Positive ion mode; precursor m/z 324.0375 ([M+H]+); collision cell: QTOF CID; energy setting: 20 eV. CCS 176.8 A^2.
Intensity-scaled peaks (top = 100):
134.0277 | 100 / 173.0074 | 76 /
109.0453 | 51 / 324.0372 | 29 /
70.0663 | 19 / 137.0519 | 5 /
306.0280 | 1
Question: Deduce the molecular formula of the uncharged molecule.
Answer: C11H14FNO5S2
Question: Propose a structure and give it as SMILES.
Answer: c1(F)cc(C)cc(S(=O)(=O)NC2CS(=O)(=O)CC2O)c1
